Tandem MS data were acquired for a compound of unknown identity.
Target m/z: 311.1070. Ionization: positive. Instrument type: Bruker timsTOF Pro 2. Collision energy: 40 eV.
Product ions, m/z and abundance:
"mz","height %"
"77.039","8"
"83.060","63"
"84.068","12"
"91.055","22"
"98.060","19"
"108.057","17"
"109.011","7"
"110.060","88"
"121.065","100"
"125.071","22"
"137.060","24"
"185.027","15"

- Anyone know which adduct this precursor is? [M+H]+
- MolecularFormula: C14H18N2O4S
- What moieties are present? methoxy; sulfonamide; benzene ring
- Annotated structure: c1(C)nc(C)oc1CNS(=O)(=O)c1ccc(OC)cc1C
